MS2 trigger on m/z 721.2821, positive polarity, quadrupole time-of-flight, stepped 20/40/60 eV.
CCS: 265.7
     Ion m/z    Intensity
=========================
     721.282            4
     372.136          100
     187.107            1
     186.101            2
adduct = [2M+Na]+
neutral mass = 349.1460
formula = C17H23N3O3S
rdbe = 8
groups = methoxy; sulfonamide; benzene ring; piperidine; pyrazole
smiles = COc1ccc(C)cc1S(=O)(=O)N1CCCCC1c1cc(C)n[nH]1
